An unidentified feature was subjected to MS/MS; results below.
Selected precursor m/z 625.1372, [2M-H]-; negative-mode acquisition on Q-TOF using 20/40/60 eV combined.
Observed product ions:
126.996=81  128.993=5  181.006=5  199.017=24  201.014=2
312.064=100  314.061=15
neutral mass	313.0717
precursor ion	C28H31Cl2N2O10-
fragments	312.064 C14H15ClNO5-, 181.006 C9H6ClO2-, 126.996 C6H4ClO-
formula	C14H16ClNO5
rdbe	7
groups	carboxylic acid, amide, benzene ring, morpholine, aryl chloride
smiles	CC(Oc1ccccc1Cl)C(=O)N1CCOCC1C(=O)O
name	4-[2-(2-chlorophenoxy)propanoyl]morpholine-3-carboxylic acid
